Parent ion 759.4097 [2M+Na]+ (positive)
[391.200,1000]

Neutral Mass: 368.2100
Formula: C22H28N2O3
Fragments: 391.200 C22H28N2NaO3+
Instrument: Bruker timsTOF Pro 2
Collision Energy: 60 eV
Ccs: 282.4
